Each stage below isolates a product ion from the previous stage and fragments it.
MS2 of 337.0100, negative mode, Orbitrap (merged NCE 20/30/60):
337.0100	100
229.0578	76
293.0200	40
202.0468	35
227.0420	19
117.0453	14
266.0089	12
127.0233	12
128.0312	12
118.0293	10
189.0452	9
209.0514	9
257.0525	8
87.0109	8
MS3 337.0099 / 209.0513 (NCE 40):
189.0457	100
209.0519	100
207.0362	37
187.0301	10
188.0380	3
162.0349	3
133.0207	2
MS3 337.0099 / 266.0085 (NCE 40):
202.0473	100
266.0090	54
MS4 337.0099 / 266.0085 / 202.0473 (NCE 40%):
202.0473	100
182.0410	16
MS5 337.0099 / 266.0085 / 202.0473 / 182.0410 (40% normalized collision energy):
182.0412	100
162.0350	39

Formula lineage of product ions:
C14H7F2N2O4S-, minus C2HNO2 gives C12H6F2NO2S-
Which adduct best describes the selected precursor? [M-H]-. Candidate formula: C14H8F2N2O4S. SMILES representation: N#Cc1ccccc1S(=O)(=O)Nc1cc(F)c(F)cc1C(=O)O.
